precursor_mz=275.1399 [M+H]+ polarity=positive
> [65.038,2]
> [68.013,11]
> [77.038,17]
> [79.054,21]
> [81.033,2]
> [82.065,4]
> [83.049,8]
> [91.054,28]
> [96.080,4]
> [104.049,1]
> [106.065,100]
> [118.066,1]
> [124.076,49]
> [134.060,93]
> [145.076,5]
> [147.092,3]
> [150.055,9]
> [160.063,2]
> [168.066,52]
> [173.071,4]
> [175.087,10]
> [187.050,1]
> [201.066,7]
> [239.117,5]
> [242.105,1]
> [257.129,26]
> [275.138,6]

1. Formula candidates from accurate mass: C12H19FN2O4 (-1.0 ppm), C15H18N2O3 (+3.2 ppm), C11H22F3O2P (+6.1 ppm), C10H19ClN6O (+6.3 ppm), C15H21ClF2 (+9.6 ppm); 19 CHNOPSFCl formulas within 10 ppm
2. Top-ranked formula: C15H18N2O3
3. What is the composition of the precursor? C15H19N2O3+
4. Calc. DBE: 8
5. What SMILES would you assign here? Cc1ccc(NC(=O)c2cc(CCC(C)O)on2)cc1
6. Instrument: Bruker timsTOF Pro 2
7. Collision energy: stepped 20/40/60 eV
8. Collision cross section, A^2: 169.8
